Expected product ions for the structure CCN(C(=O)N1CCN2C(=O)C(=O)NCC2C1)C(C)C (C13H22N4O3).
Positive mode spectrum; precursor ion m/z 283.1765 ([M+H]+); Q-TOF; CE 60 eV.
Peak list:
> 30 % | 69.044 [C3H5N2+]; 82.028 [C4H4NO+]; 83.060 [C4H7N2+]; 84.069 [C4H8N2+]; 97.076 [C5H9N2+]; 99.055 [C4H7N2O+]; 111.055 [C5H7N2O+]; 126.067 [C5H8N3O+]; 139.051 [C6H7N2O2+]
5–30 % | 70.029 [C3H4NO+]; 80.050 [C5H6N+]; 82.065 [C5H8N+]; 85.040 [C3H5N2O+]; 85.076 [C4H9N2+]; 113.071 [C5H9N2O+]; 125.071 [C6H9N2O+]
Collision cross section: 165.5
